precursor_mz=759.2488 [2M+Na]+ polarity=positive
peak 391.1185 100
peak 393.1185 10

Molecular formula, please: C21H21ClN2O2. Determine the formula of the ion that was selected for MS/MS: C42H42Cl2N4NaO4+. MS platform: Bruker timsTOF Pro 2. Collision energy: 20 eV. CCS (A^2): 276.3.
